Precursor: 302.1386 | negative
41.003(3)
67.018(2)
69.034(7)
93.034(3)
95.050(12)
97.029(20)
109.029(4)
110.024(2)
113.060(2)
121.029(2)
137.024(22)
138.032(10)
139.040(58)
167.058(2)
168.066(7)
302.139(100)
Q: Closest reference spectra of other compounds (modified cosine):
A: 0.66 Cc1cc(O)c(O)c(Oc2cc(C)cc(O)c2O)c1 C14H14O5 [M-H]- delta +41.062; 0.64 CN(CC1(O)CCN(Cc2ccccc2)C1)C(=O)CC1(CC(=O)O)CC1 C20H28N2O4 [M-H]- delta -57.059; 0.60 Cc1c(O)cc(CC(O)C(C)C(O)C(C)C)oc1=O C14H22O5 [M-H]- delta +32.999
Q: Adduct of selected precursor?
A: [M-H]-
Q: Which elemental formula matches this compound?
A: C17H21NO4
Q: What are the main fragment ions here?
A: 168.066 C8H10NO3-, 139.040 C7H7O3-, 138.032 C7H6O3-, 137.024 C7H5O3-, 109.029 C6H5O2-, 95.050 C6H7O-, 93.034 C6H5O-, 69.034 C4H5O-
Q: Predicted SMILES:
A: CC(Cc1ccc(O)cc1)NCC(O)c1cc(O)cc(O)c1
Q: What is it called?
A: fenoterol
Q: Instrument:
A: Orbitrap ID-X
Q: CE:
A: NCE 20/30/60 merged
